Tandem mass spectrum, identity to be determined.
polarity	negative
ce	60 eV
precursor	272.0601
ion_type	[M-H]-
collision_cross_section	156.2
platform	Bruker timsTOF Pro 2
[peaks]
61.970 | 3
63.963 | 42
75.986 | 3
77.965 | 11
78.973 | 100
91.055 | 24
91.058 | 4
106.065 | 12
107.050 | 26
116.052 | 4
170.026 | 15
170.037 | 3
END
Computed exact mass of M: 273.0671. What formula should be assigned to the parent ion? C11H14NO5S-. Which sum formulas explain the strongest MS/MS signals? 107.050 C7H7O-, 91.055 C7H7-, 78.973 HNO2S-, 77.965 NO2S-, 75.986 CH2NOS-, 63.963 O2S-, 61.970 NOS-. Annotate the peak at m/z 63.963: O2S-. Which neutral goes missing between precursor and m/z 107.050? C4H7NO4S. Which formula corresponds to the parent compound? C11H15NO5S. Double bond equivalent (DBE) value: 5. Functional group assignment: carboxylic acid, alcohol, sulfonamide, benzene ring. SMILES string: Cc1ccc(C(=O)O)cc1S(=O)(=O)NCC(C)O.
